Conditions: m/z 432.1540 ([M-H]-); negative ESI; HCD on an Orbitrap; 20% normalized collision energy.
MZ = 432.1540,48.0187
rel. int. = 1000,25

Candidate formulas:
C28H23N3S (0.0 ppm), C22H22F3N3O3 (-0.1 ppm), C14H33Cl2N7S2 (-0.7 ppm), C14H26F3N5O5S (+1.4 ppm), C16H23F3N7O2P (+2.3 ppm); 86 CHNOPSFCl formulas within 5 ppm
Which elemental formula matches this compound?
C22H22F3N3O3
